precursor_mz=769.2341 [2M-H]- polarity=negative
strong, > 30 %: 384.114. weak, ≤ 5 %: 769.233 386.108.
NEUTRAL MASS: 385.1209
FORMULA: C18H19N5O3S
FRAGMENTS: 384.114 C18H18N5O3S-
INSTRUMENT: Bruker timsTOF Pro 2
COLLISION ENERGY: 20 eV
CCS: 267.4
